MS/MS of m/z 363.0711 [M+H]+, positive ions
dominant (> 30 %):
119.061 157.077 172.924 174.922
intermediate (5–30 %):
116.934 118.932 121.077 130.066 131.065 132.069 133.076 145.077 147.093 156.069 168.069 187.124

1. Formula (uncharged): C17H19BrN2O2
2. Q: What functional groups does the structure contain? amide, aniline nitrogen, benzene ring, furan, aryl bromide
3. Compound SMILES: O=C(Nc1ccccc1N1CCCCCC1)c1ccc(Br)o1
4. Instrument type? Bruker timsTOF Pro 2
5. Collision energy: 60 eV
6. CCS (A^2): 176.1
